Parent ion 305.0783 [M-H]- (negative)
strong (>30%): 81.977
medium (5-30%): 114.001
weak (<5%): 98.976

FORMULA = C12H16F2N2O3S
SMILES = COc1cc(C(=O)NCC2(O)CCC(F)(F)CC2)sn1
NAME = N-[(4,4-difluoro-1-hydroxycyclohexyl)methyl]-3-methoxy-1,2-thiazole-5-carboxamide
INSTRUMENT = Bruker timsTOF Pro 2
COLLISION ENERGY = 40 eV
CCS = 167.1
